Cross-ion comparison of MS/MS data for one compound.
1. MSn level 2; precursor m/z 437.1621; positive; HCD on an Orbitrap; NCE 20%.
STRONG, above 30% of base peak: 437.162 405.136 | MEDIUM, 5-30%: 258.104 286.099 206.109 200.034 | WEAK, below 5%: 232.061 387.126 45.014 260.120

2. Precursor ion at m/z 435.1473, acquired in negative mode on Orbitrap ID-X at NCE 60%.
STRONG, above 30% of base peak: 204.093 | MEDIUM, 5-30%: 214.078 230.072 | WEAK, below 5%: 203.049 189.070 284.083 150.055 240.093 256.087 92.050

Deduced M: 436.1548 from 437.1621 as [M+H]+; 436.1546 from 435.1473 as [M-H]-.
FORMULA: C23H21FN4O4
FRAGMENTS: from the [M+H]+ precursor, 405.136 C22H18FN4O3+, 286.099 C15H13FN3O2+, 258.104 C14H13FN3O+, 206.109 C11H13FN3+, 200.034 C11H6NO3+
SMILES: CCc1c(-c2ccc(F)cc2)nn2c1NC(=O)C2CC(=O)Nc1ccccc1C(=O)OC
